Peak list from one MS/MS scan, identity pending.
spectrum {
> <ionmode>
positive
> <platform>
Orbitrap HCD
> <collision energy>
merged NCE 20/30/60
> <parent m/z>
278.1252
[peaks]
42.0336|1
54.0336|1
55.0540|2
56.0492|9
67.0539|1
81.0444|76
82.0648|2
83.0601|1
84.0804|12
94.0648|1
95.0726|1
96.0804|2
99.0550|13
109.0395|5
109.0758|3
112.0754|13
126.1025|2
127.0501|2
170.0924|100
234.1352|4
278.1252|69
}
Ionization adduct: [M+H]+. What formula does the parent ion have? C12H16N5O3+. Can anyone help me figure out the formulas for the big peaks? 170.0924 C7H12N3O2+, 112.0754 C6H10NO+, 81.0444 C4H5N2+. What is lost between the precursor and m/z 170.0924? C5H4N2O. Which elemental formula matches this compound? C12H15N5O3. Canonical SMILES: c1cc(CC(=O)N2CCC(c3n[nH]c(=O)o3)CC2)[nH]n1.
